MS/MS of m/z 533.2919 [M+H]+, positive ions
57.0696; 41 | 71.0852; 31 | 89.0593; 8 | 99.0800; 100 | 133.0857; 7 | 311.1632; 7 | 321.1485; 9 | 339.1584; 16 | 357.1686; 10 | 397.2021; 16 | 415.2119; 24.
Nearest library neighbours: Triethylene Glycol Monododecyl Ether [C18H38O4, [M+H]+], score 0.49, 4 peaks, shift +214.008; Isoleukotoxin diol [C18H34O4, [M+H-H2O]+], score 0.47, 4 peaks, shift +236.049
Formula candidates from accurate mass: C28H42Cl2N6 (-0.3 ppm), C23H41FN6O5S (+0.6 ppm), C22H48N2O8S2 (-1.1 ppm), C30H41FO7 (+1.9 ppm); 121 CHNOPSFCl formulas within 5 ppm
Assigned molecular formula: C30H41FO7
SMILES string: CC(C)(C)CC(=O)OCC(=O)C12OC(C)(C)OC1CC1C3CCC4=CC(=O)C=CC4(C)C3(F)C(O)CC12C
Title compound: Triamcinolone hexacetonide
Which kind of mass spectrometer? Orbitrap ID-X
Energy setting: 20% (normalized)
